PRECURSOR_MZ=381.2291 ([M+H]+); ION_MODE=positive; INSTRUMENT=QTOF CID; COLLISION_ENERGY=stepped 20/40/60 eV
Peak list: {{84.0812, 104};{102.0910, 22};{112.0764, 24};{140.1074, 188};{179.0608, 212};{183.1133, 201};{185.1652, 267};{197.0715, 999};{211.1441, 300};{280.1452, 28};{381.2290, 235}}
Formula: C22H28N4O2
Smiles: O=C(Nc1cccnc1-c1ccccc1)N1CCC(N2CCOC(C)C2)CC1
